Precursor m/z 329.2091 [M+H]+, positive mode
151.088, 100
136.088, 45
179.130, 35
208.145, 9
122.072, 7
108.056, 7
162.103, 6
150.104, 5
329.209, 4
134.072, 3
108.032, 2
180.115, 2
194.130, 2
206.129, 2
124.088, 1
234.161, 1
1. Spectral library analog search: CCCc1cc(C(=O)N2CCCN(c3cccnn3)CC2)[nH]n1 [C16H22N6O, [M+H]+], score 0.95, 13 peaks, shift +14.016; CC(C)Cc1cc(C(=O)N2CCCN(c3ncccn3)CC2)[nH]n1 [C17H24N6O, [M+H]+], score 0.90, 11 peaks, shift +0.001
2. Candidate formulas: C17H24N6O (+2.0 ppm), C14H28N6OS (-8.2 ppm), C10H29N6O4P (+9.2 ppm); 25 CHNOPSFCl formulas within 10 ppm
3. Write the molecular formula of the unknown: C17H24N6O
4. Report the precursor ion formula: C17H25N6O+
5. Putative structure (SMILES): CC(C)Cc1cc(C(=O)N2CCCN(c3cccnn3)CC2)[nH]n1
6. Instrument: Bruker timsTOF Pro 2
7. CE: 40 eV
8. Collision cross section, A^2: 178.8
